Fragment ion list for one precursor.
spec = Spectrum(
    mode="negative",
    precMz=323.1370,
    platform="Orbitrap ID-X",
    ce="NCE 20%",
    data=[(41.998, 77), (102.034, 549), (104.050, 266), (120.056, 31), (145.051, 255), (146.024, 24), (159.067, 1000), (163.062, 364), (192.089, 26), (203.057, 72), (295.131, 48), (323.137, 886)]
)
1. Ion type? [M-H]-
2. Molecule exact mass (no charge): 324.1447
3. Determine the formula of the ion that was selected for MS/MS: C15H15N8O-
4. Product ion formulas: 163.062 C7H7N4O-; 159.067 C8H7N4-; 145.051 C7H5N4-; 120.056 C6H6N3-; 41.998 CNO-
5. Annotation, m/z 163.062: C7H7N4O-
6. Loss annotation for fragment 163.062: C8H8N4
7. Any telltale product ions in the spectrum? 41.998 = cyanate
8. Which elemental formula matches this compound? C15H16N8O
9. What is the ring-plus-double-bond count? 12
10. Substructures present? amide, benzene ring
11. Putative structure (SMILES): O=C(Cn1nnc(-c2ccccc2)n1)NC1CCc2ncnn2C1
